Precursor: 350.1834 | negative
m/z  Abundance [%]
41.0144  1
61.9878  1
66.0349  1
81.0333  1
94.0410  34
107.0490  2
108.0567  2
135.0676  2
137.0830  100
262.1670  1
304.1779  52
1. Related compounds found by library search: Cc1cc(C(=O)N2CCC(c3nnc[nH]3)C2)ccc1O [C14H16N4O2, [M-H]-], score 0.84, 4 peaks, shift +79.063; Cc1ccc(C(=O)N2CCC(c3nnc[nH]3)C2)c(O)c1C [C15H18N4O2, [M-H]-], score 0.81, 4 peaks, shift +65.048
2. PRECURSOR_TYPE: [M+HCOO]-
3. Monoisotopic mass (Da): 305.1852
4. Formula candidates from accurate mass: C15H23N5O2 (+0.1 ppm), C10H23F4N5O (+4.3 ppm), C14H27NO6 (+4.5 ppm); 6 CHNOPSFCl formulas within 5 ppm
5. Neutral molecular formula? C15H23N5O2
6. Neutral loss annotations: CH2O2 (formic acid from the adduct) to 304.1779
7. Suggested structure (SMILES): CC(=O)NC1(C(=O)N2CCC(c3ncn[nH]3)C2)CCCCC1
8. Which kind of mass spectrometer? Orbitrap ID-X, MSn scans merged into one pseudo-MS2
9. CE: merged NCE 15/20/40/60
